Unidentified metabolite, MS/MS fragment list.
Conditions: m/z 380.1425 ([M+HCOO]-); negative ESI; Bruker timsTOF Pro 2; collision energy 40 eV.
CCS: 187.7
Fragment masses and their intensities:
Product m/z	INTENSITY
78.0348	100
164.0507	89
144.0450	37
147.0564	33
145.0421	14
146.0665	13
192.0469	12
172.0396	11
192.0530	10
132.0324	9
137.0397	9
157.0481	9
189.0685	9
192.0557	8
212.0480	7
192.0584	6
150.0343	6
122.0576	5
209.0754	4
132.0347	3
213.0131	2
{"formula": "C17H19F2N3O2", "smiles": "CC(NC(=O)NCc1cccc(OCC(F)F)c1)c1ccncc1"}
